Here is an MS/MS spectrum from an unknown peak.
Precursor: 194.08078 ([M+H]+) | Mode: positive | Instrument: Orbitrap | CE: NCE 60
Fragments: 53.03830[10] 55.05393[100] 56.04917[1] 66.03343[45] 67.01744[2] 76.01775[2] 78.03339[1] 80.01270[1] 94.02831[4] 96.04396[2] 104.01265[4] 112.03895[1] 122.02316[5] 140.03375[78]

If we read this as [M+H]+, the neutral should be 194.08078 - 1.0073 = 193.0735 Da.
Against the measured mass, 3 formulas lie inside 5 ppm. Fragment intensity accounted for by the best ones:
C8H13F2NS -0.9 ppm, 91%
C10H11NO3 -2.0 ppm, 100%
C5H12ClN5O +2.4 ppm, 47%
Anyone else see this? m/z 122.02316 fits C6H4NO2+ from C10H11NO3 but nothing from C8H13F2NS.
Looks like C10H11NO3 is the answer: fragments fit, -2.0 ppm, RDBE 6.
Top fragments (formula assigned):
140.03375 C6H6NO3+, loss of C4H6
122.02316 C6H4NO2+, loss of C4H8O
66.03343 C4H4N+, loss of C6H8O3
55.05393 C4H7+, loss of C6H5NO3
53.03830 C4H5+, loss of C6H7NO3
Spectrum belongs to 2-cyclobutoxypyridine-4-carboxylic acid (C10H11NO3); structure given as O=C(O)c1ccnc(OC2CCC2)c1.
